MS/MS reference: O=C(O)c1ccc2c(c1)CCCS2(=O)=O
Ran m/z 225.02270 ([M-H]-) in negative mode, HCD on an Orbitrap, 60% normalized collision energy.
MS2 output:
63.96198 = 999 (O2S-)
89.03915 = 38 (C7H5-)
117.07050 = 234 (C9H9-)
119.04967 = 22 (C8H7O-)
121.02891 = 43 (C7H5O2-)
125.00642 = 23 (C6H5OS-)
153.00099 = 85 (C7H5O2S-)
181.03224 = 220 (C9H9O2S-)
